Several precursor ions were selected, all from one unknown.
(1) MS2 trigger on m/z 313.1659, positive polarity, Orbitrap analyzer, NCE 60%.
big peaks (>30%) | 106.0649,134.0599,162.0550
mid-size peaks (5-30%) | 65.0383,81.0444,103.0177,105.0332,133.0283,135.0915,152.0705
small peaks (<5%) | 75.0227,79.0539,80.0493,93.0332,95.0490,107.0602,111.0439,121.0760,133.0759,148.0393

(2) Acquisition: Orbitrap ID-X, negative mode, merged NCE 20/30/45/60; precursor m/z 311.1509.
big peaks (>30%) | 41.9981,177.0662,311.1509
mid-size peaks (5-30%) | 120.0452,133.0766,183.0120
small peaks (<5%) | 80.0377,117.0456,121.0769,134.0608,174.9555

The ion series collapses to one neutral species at 312.1586 from 313.1659 as [M+H]+, 312.1582 from 311.1509 as [M-H]-.
- Predicted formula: C17H20N4O2
- Assign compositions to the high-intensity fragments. from the [M-H]- precursor, 177.0662 C9H9N2O2-; 133.0766 C8H9N2-; 120.0452 C7H6NO-; 117.0456 C7H5N2-; 41.9981 CNO-
- In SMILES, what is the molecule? CNC(=O)c1cccc(C(=O)N2CCCCC2c2ccn[nH]2)c1
